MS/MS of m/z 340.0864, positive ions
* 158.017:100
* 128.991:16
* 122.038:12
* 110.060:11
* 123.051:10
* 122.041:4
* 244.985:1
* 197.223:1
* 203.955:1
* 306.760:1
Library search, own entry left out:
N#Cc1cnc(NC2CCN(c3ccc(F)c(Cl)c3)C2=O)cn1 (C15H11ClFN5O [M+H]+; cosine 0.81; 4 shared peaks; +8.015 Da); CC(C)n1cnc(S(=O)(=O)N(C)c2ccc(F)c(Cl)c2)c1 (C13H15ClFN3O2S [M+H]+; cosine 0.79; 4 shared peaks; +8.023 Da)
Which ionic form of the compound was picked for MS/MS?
[M+H]+
Identify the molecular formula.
C15H15ClFN3O3
Structure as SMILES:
NC(=O)C1(NC(=O)C2CC(=O)N(c3ccc(Cl)c(F)c3)C2)CC1
Which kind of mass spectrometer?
Bruker timsTOF Pro 2
Collision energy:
60 eV
CCS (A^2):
175.8
